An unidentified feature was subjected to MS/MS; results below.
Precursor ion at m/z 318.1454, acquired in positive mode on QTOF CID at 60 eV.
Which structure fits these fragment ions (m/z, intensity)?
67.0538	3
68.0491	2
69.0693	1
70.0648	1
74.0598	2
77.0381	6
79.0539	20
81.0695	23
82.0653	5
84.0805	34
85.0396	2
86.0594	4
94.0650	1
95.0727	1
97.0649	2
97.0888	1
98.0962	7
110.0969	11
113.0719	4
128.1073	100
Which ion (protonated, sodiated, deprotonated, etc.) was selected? [M+H]+
What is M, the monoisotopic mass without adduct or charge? 317.1376
Precursor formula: C16H20N3O4+
Which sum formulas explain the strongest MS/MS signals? 128.1073 C7H14NO+, 110.0969 C7H12N+, 98.0962 C6H12N+, 84.0805 C5H10N+, 82.0653 C5H8N+, 81.0695 C6H9+, 79.0539 C6H7+, 77.0381 C6H5+
The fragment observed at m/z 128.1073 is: C7H14NO+
Mass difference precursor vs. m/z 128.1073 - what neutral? C9H6N2O3
Give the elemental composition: C16H19N3O4
2D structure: OCC1CCCCN1Cc1nc(-c2ccc3c(c2)OCO3)no1
